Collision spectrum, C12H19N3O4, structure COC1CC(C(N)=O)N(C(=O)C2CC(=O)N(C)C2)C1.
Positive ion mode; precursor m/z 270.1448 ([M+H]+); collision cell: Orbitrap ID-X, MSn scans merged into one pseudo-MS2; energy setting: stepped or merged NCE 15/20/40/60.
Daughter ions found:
100.0756:100 68.0494:69 225.1235:62 128.0705:33 70.0651:24 100.0394:15 98.0599:12 42.0339:10
